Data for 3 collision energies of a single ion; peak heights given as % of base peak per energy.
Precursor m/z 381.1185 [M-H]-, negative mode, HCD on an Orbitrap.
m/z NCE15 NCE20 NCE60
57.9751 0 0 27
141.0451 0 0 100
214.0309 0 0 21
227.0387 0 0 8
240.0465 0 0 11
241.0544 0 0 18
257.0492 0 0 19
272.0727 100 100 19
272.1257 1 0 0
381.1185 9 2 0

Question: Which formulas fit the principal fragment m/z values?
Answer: 272.0727 C13H12N4OS-; 257.0492 C12H9N4OS-; 241.0544 C12H9N4S-
Question: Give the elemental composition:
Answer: C20H19FN4OS
Question: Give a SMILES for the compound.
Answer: COCCn1c(SCc2ccccc2F)nnc1-c1c[nH]c2ccccc12
